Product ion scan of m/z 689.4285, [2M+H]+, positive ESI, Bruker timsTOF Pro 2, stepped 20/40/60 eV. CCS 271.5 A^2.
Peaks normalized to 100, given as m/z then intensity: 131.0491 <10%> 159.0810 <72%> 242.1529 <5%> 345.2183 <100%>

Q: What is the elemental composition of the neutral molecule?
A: C20H28N2O3
Q: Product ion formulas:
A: 345.2183 C20H29N2O3+, 242.1529 C16H20NO+, 159.0810 C11H11O+, 131.0491 C9H7O+
Q: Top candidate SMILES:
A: C1CCC1c1ccc(C(=O)N2CCC(N(C)C(=O)OCC)CC2)cc1
Q: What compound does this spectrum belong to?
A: ethyl N-[1-(4-cyclobutylbenzoyl)piperidin-4-yl]-N-methylcarbamate
